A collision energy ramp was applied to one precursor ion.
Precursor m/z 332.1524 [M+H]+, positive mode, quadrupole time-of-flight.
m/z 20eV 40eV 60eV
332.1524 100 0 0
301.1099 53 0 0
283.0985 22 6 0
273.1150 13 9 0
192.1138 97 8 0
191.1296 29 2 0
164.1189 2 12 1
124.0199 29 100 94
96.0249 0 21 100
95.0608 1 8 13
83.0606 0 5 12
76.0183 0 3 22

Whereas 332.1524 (C16H19FN5O2+) is the most intense fragment under gentle conditions, 96.0249 (C5H3FN+) prevails under harsh ones.
Q: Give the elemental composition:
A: C16H18FN5O2
Q: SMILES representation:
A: CN1C(=O)CCC(NC(=O)c2ccncc2F)C1c1ccnn1C
Q: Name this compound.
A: 3-fluoro-N-[(2R,3R)-1-methyl-2-(1-methyl-1H-pyrazol-5-yl)-6-oxopiperidin-3-yl]pyridine-4-carboxamide
